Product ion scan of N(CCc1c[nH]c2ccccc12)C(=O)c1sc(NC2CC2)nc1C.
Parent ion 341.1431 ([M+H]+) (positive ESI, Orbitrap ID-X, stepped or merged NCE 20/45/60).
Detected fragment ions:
181.0432 : 100
341.1432 : 72
144.0808 : 24
115.0323 : 16
114.0244 : 15
140.0165 : 14
54.0337 : 14
73.0105 : 14
155.0637 : 12
153.0480 : 9
210.0700 : 7
100.0213 : 7
